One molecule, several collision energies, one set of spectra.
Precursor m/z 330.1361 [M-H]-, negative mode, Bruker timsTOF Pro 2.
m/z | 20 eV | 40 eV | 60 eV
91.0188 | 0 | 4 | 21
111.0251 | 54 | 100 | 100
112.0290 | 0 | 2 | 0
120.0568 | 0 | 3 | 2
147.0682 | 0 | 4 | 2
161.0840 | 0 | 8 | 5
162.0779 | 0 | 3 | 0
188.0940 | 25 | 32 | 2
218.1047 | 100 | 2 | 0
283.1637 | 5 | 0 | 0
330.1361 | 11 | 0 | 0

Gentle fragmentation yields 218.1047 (C10H12N5O-) as the main ion, while stronger fragmentation makes 111.0251 (C6H4FO-) the main ion.
1. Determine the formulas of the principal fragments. 218.1047 C10H12N5O-; 188.0940 C9H10N5-; 111.0251 C6H4FO-; 91.0188 C6H3O-
2. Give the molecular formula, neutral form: C16H18FN5O2
3. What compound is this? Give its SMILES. CCc1cc(NCC(O)COc2cccc(F)c2)n2ncnc2n1
